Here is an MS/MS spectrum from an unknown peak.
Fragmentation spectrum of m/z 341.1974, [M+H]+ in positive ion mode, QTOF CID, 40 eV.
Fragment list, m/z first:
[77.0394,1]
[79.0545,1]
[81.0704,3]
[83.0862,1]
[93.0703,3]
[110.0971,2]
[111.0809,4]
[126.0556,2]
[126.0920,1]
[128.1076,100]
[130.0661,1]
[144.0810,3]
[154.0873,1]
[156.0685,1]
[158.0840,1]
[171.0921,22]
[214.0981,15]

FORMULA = C19H24N4O2
GROUPS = urea, benzene ring, pyrrolidine, pyrazole
SMILES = O=C(NCCc1ccc(-n2cccn2)cc1)N1CCC2(CCOC2)C1
NAME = N-{2-[4-(1H-pyrazol-1-yl)phenyl]ethyl}-2-oxa-7-azaspiro[4.4]nonane-7-carboxamide
